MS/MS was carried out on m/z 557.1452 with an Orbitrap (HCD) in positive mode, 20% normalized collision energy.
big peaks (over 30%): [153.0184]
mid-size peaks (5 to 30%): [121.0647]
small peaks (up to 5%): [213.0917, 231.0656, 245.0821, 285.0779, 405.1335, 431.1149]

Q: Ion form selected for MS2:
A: [M+H]+
Q: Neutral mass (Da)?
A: 556.1369
Q: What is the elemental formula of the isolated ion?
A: C31H25O10+
Q: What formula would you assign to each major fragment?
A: 245.0821 C14H13O4+; 153.0184 C7H5O4+; 121.0647 C8H9O+
Q: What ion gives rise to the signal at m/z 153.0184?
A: C7H5O4+
Q: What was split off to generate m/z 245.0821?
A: C17H12O6
Q: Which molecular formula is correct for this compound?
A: C31H24O10
Q: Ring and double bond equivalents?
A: 20
Q: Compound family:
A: Flavonoids / Biflavonoids and polyflavonoids
Q: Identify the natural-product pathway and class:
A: Shikimates and Phenylpropanoids / Flavonoids
Q: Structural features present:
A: ketone; phenol; methoxy; benzene ring
Q: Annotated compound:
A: Sikokianin C
Q: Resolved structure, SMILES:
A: COc1ccc(C2Oc3cc(O)cc(O)c3C(=O)C2C2C(=O)c3c(O)cc(O)cc3OC2c2ccc(O)cc2)cc1
Q: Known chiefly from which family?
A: Thymelaeaceae
